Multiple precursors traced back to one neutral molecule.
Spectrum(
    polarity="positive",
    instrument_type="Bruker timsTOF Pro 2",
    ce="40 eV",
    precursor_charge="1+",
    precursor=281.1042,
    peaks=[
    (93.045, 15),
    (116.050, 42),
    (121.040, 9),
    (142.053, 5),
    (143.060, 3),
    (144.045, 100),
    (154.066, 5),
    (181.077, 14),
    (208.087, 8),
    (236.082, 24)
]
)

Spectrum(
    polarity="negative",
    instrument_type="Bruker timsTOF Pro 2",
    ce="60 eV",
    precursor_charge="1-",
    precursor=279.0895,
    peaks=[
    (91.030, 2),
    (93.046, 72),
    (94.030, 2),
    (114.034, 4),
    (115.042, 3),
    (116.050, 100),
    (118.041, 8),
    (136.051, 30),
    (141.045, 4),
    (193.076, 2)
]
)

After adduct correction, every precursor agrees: 280.0969 from 281.1042 as [M+H]+, 280.0968 from 279.0895 as [M-H]-.
FORMULA: C15H12N4O2
FRAGMENTS: from the [M+H]+ precursor, 236.082 C14H10N3O+; 144.045 C9H6NO+; 121.040 C6H5N2O+; 116.050 C8H6N+; 93.045 C5H5N2+
NAME: N-(6-carbamoylpyridin-3-yl)-1H-indole-7-carboxamide
SMILES: NC(=O)c1ccc(NC(=O)c2cccc3cc[nH]c23)cn1
